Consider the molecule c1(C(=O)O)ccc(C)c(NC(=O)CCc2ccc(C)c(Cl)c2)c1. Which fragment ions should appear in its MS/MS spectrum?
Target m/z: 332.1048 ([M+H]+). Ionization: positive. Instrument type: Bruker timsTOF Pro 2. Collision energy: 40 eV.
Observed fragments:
moz: [93.0580,106.0659,108.0815,115.0550,117.0703,134.0608,139.0316,153.0473,208.1128,209.1200,215.0632,314.0950]
abundance: [0.157,0.133,0.299,0.065,0.125,0.122,1.000,0.458,0.083,0.102,0.065,0.141]
annotation: ["C6H7N+","C7H8N+","C7H10N+","C9H7+","C9H9+","C8H8NO+","C8H8Cl+","C9H10Cl+",null,null,null,"C18H17ClNO2+"]
CCS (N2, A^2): 177.8
